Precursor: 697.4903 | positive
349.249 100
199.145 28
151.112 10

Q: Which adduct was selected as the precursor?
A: [2M+H]+
Q: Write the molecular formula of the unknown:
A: C20H32N2O3
Q: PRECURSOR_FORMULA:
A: C40H65N4O6+
Q: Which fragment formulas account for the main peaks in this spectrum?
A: 349.249 C20H33N2O3+; 199.145 C10H19N2O2+; 151.112 C10H15O+
Q: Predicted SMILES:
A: CC1(C)CCC(=CC(=O)N2CCC(C3OCCC3C(N)=O)CC2)CC1
Q: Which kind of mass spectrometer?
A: Bruker timsTOF Pro 2
Q: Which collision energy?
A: 40 eV
Q: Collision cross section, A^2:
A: 275.4
